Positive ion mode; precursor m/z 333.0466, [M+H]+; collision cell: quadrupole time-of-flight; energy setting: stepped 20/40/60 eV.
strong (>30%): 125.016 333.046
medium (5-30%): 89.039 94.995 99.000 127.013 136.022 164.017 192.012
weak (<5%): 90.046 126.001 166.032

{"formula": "C16H13ClN2O2S", "groups": "amide, benzene ring, furan, thiazole, aryl chloride", "smiles": "Cc1nc(-c2cc(C(=O)NCc3ccc(Cl)cc3)co2)cs1", "name": "N-[(4-chlorophenyl)methyl]-5-(2-methyl-1,3-thiazol-4-yl)furan-3-carboxamide"}
